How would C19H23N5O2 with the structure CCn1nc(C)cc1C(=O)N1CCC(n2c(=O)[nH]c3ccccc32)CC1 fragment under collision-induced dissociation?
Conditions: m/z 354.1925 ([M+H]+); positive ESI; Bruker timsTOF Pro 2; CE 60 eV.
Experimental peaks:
>30%: 109.040 [C5H5N2O+] | 5-30%: 137.071 [C7H9N2O+] | <5%: 173.071 [C10H9N2O+]; 135.056 [C7H7N2O+]
